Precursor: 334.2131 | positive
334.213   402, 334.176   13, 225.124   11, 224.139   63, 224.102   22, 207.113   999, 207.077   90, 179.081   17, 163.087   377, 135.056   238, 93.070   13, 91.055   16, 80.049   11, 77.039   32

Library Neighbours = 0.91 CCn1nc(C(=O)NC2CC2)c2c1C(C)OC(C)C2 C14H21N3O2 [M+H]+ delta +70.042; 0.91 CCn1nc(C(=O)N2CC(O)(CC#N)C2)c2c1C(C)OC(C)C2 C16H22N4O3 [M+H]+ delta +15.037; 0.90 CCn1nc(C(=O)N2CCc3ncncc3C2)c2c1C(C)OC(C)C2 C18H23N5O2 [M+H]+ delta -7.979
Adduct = [M+H]+
Neutral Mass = 333.2052
Candidate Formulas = C18H27N3O3 (+1.7 ppm), C16H29F2N3S (+2.4 ppm), C17H32ClNO3 (-3.7 ppm); 18 CHNOPSFCl formulas within 10 ppm
Formula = C18H27N3O3
Precursor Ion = C18H28N3O3+
Smiles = CCn1nc(C(=O)NC2CC3(CC(O)C3)C2)c2c1C(C)OC(C)C2
Instrument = Bruker timsTOF Pro 2
Collision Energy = 20/40/60 eV combined
Ccs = 188.8
